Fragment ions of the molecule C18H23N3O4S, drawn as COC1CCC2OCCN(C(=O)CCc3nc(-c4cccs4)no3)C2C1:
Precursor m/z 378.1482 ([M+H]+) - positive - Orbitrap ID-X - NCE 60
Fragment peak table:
mid (5-30%)	180.0657	152.0705	140.1068	125.0166	124.0755	100.0213	95.0489	81.0696	80.0128	72.0441	70.0649	45.0333
high (30-100%)	179.0275	136.0214	126.0548	98.0598	79.0539	55.0540	55.0176	44.0493
